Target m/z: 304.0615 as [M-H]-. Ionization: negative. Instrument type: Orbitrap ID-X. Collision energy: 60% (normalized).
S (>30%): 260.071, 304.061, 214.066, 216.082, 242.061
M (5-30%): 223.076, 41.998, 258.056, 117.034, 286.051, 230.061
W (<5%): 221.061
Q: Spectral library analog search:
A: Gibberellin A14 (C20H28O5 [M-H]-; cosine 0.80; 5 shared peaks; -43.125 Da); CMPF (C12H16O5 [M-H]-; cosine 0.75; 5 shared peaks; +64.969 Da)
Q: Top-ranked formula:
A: C18H11NO4
Q: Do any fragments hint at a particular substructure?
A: 41.998 = cyanate
Q: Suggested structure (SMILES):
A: O=C1NC(=O)c2c(O)c(-c3ccccc3)c(O)c3cccc1c23
